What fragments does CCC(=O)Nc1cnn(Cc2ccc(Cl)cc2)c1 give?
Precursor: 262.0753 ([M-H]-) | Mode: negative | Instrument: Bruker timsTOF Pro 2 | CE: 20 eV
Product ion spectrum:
```
137.0607; 100
262.0731; 68
108.0206; 49
108.0246; 13
```
CCS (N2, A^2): 167.1
